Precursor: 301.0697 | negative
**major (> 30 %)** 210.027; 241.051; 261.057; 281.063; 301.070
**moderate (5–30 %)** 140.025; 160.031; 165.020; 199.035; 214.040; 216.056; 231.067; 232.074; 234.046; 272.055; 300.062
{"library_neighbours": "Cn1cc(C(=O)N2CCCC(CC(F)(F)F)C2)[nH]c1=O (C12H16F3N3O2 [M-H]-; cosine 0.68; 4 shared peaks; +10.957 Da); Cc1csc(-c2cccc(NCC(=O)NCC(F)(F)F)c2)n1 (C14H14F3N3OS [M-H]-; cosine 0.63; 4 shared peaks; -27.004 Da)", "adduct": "[M-H]-", "formula": "C15H9F3N4", "fragments": "281.063 C15H7F2N4-, 261.057 C15H6FN4-, 241.051 C15H5N4-, 232.074 C14H8N4-, 231.067 C14H7N4-, 216.056 C14H6N3-, 214.040 C14H4N3-", "smiles": "FC(F)(F)c1nc2ccc(-c3nc4ccccc4[nH]3)cc2[nH]1", "instrument": "Orbitrap ID-X", "collision_energy": "75% (normalized)"}
